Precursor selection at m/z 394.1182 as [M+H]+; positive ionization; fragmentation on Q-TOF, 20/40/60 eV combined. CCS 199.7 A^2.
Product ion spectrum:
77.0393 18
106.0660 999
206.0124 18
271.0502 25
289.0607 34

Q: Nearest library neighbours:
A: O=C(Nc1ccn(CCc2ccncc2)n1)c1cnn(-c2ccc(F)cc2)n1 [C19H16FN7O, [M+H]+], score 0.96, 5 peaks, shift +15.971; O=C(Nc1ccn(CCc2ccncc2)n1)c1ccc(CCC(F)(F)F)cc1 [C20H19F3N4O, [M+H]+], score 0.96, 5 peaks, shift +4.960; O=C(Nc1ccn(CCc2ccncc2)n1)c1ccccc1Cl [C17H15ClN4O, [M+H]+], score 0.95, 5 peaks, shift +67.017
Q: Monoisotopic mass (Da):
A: 393.1105
Q: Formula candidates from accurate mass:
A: C19H16ClN7O (+1.1 ppm), C14H22ClFN5O3P (-6.0 ppm), C15H20N7O2PS (-7.0 ppm), C12H21ClN7O4P (+7.1 ppm), C13H23N5O5S2 (-8.0 ppm); 149 CHNOPSFCl formulas within 10 ppm
Q: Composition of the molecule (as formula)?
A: C19H16ClN7O
Q: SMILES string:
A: O=C(Nc1ccn(CCc2ccncc2)n1)c1cnn(-c2cccc(Cl)c2)n1
